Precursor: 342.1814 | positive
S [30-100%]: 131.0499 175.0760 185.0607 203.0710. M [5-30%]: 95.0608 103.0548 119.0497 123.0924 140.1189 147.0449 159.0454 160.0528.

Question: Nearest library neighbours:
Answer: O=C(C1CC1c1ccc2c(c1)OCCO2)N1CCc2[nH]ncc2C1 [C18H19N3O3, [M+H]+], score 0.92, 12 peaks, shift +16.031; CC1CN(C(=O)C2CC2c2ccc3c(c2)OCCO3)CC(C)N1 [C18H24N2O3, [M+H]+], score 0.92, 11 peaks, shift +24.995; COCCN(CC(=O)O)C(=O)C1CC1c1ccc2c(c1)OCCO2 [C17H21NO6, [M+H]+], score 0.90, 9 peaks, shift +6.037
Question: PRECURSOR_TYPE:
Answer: [M+H]+
Question: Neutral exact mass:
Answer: 341.1739
Question: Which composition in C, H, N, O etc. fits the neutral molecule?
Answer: C19H23N3O3
Question: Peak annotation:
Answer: 203.0710 C12H11O3+; 185.0607 C12H9O2+; 175.0760 C11H11O2+; 147.0449 C9H7O2+; 131.0499 C9H7O+; 119.0497 C8H7O+; 103.0548 C8H7+; 95.0608 C5H7N2+
Question: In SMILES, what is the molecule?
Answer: Cc1[nH]ncc1CCCNC(=O)C1CC1c1ccc2c(c1)OCCO2
Question: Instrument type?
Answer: Bruker timsTOF Pro 2
Question: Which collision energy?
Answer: 40 eV
Question: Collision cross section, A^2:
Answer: 179.0
